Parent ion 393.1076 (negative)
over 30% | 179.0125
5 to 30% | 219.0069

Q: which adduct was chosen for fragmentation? [M+HCOO]-
Which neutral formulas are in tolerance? C15H16F4N2O3 (-0.9 ppm), C21H14F2N2O (+5.7 ppm), C9H21FN4O7S (-6.0 ppm), C14H21ClF4O3 (-6.1 ppm); 97 CHNOPSFCl formulas within 10 ppm
Identify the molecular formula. C15H16F4N2O3
What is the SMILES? NC(=O)C1CCCN(C(=O)COc2ccc(F)c(C(F)(F)F)c2)C1
Instrument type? Bruker timsTOF Pro 2
Energy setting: 40 eV
CCS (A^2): 184.3
